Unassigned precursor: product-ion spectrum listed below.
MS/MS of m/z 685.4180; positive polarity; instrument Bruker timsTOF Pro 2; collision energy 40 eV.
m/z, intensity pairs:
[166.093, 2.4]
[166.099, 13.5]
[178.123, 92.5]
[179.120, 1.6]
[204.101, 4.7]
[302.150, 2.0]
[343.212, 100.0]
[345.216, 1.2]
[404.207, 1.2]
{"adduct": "[2M+H]+", "formula": "C19H26N4O2", "smiles": "C1COC(Cc2ccccc2)CN1C(=O)NCCCc1cn[nH]c1C", "name": "2-benzyl-N-[3-(5-methyl-1H-pyrazol-4-yl)propyl]morpholine-4-carboxamide"}
